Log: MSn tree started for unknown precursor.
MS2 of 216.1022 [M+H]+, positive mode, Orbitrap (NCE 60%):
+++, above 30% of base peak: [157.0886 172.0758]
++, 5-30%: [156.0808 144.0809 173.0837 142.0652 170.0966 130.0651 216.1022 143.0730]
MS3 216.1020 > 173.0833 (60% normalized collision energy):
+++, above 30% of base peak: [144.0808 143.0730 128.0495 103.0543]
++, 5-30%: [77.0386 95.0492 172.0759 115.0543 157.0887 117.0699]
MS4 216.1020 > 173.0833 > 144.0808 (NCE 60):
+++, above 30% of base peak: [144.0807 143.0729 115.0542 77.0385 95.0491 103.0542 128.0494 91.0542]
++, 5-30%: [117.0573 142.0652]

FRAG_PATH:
C13H14NO2+ -(C2H3O)-> C11H11NO+ -(CHO)-> C10H10N+
formula	C13H13NO2
smiles	CCc1c(C)nc2ccccc2c1C(=O)O
